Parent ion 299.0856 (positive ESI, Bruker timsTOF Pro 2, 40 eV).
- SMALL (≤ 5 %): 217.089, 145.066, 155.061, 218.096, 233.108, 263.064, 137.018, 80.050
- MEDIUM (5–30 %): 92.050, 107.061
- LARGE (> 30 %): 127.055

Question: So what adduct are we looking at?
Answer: [M+H]+
Question: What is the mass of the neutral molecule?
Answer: 298.0776
Question: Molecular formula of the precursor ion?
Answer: C16H15N2O2S+
Question: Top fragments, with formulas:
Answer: 127.055 C10H7+, 107.061 C6H7N2+, 92.050 C6H6N+
Question: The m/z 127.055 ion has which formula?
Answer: C10H7+
Question: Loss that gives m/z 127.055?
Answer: C6H8N2O2S
Question: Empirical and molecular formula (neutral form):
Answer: C16H14N2O2S
Question: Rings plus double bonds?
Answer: 11
Question: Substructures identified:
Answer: sulfonamide, benzene ring, pyridine
Question: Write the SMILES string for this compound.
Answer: O=S(=O)(NCc1ccccn1)c1ccc2ccccc2c1
